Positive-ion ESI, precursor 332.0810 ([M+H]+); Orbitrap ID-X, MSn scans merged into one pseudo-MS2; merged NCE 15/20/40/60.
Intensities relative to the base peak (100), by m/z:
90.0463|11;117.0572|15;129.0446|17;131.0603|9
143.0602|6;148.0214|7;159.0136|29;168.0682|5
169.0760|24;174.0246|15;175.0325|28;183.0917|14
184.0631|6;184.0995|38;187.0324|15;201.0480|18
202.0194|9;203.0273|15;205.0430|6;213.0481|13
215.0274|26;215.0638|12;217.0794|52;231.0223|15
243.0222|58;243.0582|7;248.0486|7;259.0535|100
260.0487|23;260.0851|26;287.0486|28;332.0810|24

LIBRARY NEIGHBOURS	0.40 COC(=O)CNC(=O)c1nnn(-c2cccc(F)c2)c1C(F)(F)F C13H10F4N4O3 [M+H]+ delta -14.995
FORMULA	C14H13N5O3S
PRECURSOR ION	C14H14N5O3S+
SMILES	CCOC(=O)c1nnn2c1nc(SCC(N)=O)c1ccccc12
NAME	ethyl 5-[(2-amino-2-oxoethyl)sulfanyl][1,2,3]triazolo[1,5-a]quinazoline-3-carboxylate
